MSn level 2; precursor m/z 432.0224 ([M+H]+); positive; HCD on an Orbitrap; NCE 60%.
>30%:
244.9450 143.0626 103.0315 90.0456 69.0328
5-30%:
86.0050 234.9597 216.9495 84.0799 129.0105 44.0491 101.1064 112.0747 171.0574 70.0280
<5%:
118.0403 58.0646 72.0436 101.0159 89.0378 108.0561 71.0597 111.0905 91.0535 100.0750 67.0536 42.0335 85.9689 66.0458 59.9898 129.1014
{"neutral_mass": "431.0164", "formula": "C15H18IN3O2S", "fragments": "143.0626 C6H11N2S+, 103.0315 C3H7N2S+, 90.0456 C7H6+", "smiles": "CCC1C(=O)NCCN1C(=S)NC(=O)c1ccc(C)c(I)c1"}
